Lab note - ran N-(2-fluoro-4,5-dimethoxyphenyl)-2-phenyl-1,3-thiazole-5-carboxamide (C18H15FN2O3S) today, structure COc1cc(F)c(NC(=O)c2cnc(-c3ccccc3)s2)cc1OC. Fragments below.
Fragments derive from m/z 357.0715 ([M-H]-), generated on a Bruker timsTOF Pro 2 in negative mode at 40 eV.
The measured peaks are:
121.998;2
158.013;2
160.023;47 <C9H6NS->
185.019;9
203.975;4
279.019;2
279.029;4
307.018;100 <C16H7N2O3S->
308.026;5 <C16H8N2O3S->
327.024;5 <C16H8FN2O3S->
342.046;2 <C17H11FN2O3S->
Collision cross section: 188.8
